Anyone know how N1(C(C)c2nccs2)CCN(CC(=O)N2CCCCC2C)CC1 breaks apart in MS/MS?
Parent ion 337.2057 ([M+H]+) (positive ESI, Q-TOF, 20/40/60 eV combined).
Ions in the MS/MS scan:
abundant:
125.1078 [C7H13N2+] / 252.2077 [C14H26N3O+] / 337.2060 [C17H29N4OS+]
less abundant:
82.0652 [C5H8N+] / 97.0762 [C5H9N2+] / 98.0838 [C5H10N2+] / 112.1000 [C6H12N2+] / 210.1064 [C10H16N3S+]
CCS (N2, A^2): 184.3
